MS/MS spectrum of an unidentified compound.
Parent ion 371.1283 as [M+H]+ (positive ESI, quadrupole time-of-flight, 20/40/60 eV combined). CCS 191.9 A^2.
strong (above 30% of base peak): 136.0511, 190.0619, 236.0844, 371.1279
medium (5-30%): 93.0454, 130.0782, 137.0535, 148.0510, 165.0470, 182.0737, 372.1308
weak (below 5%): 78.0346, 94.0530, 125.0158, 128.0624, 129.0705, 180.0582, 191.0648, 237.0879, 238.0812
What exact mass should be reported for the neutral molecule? 370.1197. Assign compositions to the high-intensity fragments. 236.0844 C13H15ClNO+, 190.0619 C9H8N3O2+, 136.0511 C6H6N3O+. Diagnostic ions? 125.0158 = chlorobenzyl. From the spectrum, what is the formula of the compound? C19H19ClN4O2. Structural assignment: O=C(CCn1nc2ccccn2c1=O)N1CCC(c2ccc(Cl)cc2)C1.
